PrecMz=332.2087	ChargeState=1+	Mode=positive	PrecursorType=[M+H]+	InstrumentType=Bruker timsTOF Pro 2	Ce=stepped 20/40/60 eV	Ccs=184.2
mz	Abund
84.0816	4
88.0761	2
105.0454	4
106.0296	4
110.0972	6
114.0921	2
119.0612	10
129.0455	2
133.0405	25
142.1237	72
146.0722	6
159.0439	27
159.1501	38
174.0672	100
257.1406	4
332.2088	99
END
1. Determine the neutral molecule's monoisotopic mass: 331.2008
2. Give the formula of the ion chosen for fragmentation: C17H26N5O2+
3. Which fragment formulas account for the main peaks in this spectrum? 174.0672 C9H8N3O+, 159.1501 C8H19N2O+, 142.1237 C8H16NO+
4. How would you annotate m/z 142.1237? C8H16NO+
5. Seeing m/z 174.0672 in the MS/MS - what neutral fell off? C8H18N2O
6. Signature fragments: 84.0816 = tetrahydropyridinium (piperidine type)
7. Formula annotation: C17H25N5O2
8. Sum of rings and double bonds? 8
9. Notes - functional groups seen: amide, methoxy, tertiary amine, piperidine, pyrazole
10. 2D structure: COCCN1CCCC(NC(=O)c2c[nH]cc2-c2cnn(C)c2)C1
